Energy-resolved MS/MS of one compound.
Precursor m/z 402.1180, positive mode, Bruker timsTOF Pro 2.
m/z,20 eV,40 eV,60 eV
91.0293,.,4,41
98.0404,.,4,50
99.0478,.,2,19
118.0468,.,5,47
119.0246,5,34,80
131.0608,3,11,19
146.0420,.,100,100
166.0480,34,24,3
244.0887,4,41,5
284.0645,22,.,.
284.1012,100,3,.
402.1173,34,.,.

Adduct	[M+H]+
Fragments	284.1012 C13H13F3N3O+, 284.0645 C12H9F3N3O2+, 166.0480 C6H7F3NO+, 131.0608 C8H7N2+, 118.0468 C5H6F2N+, 91.0293 C5H3N2+
Formula	C19H14F3N5O2
Smiles	N#Cc1ccc(C(=O)N2CCC(c3nc(-c4ccccc4)no3)(C(F)(F)F)C2)[nH]1
